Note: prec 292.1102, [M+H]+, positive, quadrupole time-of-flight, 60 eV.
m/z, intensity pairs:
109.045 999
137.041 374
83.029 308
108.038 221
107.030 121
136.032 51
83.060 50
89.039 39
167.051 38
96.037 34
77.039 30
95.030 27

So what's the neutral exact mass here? 291.1019. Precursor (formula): C14H15FN3O3+. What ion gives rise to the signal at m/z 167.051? C9H8FO2+. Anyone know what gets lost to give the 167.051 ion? C5H7N3O. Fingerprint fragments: 109.045 = fluorobenzyl; 77.039 = phenyl. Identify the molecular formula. C14H14FN3O3. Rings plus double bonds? 9. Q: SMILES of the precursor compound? COC(=O)c1ccc(F)c(CNC(=O)c2ccnn2C)c1.
